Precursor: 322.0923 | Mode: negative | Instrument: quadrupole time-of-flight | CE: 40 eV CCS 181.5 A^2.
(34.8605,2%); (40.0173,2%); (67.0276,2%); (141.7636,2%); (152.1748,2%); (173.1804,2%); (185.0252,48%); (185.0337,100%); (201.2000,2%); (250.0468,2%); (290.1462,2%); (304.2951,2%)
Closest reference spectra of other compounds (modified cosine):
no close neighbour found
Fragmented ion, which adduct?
[M-H]-
Which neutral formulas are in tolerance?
C14H12F3N5O (+0.6 ppm), C17H11F2N5 (+4.1 ppm), C8H15ClFN9O2 (-7.9 ppm), C16H15F2NO4 (+8.2 ppm), C10H17N3O9 (+9.6 ppm); 55 CHNOPSFCl formulas within 10 ppm
Predicted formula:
C14H12F3N5O
Enter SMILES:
Cn1cc(NC(=O)Cn2c(C(F)(F)F)nc3ccccc32)cn1
Name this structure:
N-(1-methyl-1H-pyrazol-4-yl)-2-[2-(trifluoromethyl)-1H-1,3-benzodiazol-1-yl]acetamide
